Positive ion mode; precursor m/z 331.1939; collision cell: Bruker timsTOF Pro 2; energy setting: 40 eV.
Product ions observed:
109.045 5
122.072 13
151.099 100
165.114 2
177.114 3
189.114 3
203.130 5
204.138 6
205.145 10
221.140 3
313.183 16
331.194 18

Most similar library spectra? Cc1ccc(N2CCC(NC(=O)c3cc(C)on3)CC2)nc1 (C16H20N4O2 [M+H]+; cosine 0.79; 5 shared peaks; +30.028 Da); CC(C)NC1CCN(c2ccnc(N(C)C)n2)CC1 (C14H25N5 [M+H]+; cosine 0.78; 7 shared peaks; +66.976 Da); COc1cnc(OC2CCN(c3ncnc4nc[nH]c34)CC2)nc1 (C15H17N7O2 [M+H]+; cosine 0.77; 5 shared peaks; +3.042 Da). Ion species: [M+H]+. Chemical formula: C18H23FN4O. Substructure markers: 109.045 = fluorobenzyl. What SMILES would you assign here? CN(C)c1nccc(N2CCC(O)(Cc3cccc(F)c3)CC2)n1.
